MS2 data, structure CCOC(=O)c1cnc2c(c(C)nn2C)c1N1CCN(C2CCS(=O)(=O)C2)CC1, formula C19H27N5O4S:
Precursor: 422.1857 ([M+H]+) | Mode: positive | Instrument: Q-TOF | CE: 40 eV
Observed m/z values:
mass = np.array([187.098, 190.054, 257.128, 258.172, 330.193, 350.166, 376.146, 422.187])
y = np.array([47, 89, 52, 83, 39, 76, 54, 100])
